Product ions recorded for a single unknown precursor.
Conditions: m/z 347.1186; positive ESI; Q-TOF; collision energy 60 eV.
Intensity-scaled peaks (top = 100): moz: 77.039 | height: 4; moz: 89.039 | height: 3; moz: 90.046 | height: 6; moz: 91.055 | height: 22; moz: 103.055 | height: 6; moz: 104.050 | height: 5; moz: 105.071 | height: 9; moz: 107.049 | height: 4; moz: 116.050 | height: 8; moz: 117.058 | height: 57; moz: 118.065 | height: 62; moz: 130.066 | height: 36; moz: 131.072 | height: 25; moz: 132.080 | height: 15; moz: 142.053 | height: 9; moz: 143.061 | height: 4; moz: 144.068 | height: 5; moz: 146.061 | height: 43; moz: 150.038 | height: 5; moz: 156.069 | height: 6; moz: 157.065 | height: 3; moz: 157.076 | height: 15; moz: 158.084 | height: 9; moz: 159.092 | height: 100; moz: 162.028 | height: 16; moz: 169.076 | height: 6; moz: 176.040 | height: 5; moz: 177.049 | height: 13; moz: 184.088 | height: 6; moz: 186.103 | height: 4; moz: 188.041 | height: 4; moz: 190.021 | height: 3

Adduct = [M+H]+
Formula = C16H18N4O3S
Smiles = Cc1cccc(-n2ccnc2S(=O)(=O)Cc2noc(C(C)C)n2)c1
